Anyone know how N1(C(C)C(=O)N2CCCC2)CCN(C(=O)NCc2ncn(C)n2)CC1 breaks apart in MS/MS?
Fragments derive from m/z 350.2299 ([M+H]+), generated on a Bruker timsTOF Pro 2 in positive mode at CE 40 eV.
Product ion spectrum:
Mass,Int.,assignment
113.108,100,C6H13N2+
139.088,19,C7H11N2O+
96.057,11,C4H6N3+
139.062,11,C5H7N4O+
212.177,7,C11H22N3O+
251.163,6,C11H19N6O+
84.082,4,C5H10N+
CCS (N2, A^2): 189.7
